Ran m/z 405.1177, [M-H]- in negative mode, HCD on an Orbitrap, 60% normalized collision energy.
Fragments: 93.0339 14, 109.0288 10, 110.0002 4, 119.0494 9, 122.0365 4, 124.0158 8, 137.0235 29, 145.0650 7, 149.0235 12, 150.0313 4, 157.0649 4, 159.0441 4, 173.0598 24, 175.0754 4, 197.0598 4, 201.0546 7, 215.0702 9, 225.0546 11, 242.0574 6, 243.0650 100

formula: C20H22O9
groups: phenol; alcohol; glycoside; benzene ring
smiles: OCC1OC(Oc2c(O)cc(O)cc2C=Cc2ccc(O)cc2)C(O)C(O)C1O
